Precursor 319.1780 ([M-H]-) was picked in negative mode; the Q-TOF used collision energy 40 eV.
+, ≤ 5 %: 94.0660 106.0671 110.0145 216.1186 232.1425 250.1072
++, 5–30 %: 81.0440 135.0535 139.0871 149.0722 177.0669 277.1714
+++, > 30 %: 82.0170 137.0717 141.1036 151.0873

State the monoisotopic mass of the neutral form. 320.1848
Exercise: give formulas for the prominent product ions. 177.0669 C9H9N2O2-, 151.0873 C8H11N2O-, 149.0722 C8H9N2O-, 141.1036 C7H13N2O-, 139.0871 C7H11N2O-, 137.0717 C7H9N2O-, 106.0671 C7H8N-, 81.0440 C4H5N2-
What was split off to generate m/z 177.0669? C7H14N2O
So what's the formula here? C16H24N4O3
Which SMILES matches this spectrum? CC(=O)NC1CCCN(C(=O)Cn2cnc(C(C)C)cc2=O)C1
